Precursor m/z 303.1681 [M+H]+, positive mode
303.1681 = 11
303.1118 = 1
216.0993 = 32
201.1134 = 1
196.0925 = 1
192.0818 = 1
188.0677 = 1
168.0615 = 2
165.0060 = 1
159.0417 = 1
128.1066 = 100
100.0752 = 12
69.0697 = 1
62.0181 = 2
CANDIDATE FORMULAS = C15H21F3N2O (+0.7 ppm), C13H18N8O (+1.5 ppm), C12H22F4N2O2 (-3.0 ppm), C13H26N4S2 (+3.1 ppm), C11H23N6O2P (-3.9 ppm); 11 CHNOPSFCl formulas within 5 ppm
FORMULA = C15H21F3N2O
PRECURSOR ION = C15H22F3N2O+
FRAGMENTS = 216.0993 C11H13F3N+, 128.1066 C7H14NO+, 100.0752 C5H10NO+
RDBE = 5
SMILES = FC(F)(F)c1ccccc1CNCCCN1CCOCC1
INSTRUMENT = Orbitrap ID-X
COLLISION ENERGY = 30% (normalized)
